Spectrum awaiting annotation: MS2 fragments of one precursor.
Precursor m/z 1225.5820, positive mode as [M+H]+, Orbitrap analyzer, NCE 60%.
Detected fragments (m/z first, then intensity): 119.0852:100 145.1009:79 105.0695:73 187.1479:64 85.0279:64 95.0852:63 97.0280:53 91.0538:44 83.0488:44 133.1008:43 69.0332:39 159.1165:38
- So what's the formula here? C57H92O28
- IHD? 12
- Class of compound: Lipids and lipid-like molecules > Prenol lipids > Terpene glycosides
- Which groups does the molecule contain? ester, alcohol, glycoside
- Output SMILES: CC1OC(OC2C(OC(=O)C34CCC(C)(C)CC3C3=CCC5C6(C)CC(O)C(OC7OC(CO)C(O)C(O)C7O)C(CO)(CO)C6CCC5(C)C3(C)CC4O)OCC(O)C2O)C(O)C(O)C1OC1OCC(O)C(OC2OCC(O)(CO)C2O)C1O
- Chemical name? Platycodin D
